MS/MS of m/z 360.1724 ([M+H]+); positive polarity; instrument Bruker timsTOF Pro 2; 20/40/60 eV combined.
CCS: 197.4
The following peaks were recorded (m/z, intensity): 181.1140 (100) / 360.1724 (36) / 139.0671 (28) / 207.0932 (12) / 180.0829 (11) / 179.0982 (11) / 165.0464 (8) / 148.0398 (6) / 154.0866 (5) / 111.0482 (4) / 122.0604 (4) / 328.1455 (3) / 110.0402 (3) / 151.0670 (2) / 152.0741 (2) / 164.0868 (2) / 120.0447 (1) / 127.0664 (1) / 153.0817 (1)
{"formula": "C19H22FN3O3", "smiles": "C(=O)(OC)c1c(C)[nH]c(C(=O)Nc2cc(F)cc(N3CCCC3)c2)c1C"}
